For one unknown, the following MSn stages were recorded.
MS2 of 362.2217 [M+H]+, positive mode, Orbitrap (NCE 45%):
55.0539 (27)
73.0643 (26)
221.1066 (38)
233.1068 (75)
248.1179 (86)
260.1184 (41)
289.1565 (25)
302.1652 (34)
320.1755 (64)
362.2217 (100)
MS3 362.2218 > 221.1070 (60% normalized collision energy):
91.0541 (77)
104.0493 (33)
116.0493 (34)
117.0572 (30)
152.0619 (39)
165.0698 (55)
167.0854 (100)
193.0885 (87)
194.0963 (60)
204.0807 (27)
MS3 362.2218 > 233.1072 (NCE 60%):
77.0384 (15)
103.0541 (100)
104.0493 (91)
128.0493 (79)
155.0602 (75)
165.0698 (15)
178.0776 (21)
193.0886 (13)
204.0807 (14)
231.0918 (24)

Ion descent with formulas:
C23H28N3O+ -(C8H15NO)-> C15H13N2+
C23H28N3O+ -(C7H15NO)-> C16H13N2+
{"formula": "C23H27N3O", "smiles": "CC(C)N(CCCCO)c1cnc(-c2ccccc2)c(-c2ccccc2)n1"}
